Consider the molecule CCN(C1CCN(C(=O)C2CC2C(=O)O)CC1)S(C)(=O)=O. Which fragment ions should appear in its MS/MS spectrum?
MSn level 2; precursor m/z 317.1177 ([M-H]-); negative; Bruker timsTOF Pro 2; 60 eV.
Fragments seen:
strong (>30%): 122.028 [C3H8NO2S-] 107.005 [C2H5NO2S-]
medium (5-30%): 93.997 [CH4NO2S-] 78.986 [CH3O2S-] 63.963 [O2S-] 91.981 [CH2NO2S-] 88.994 [C2H3NOS-]
weak (<5%): 64.971 [HO2S-]
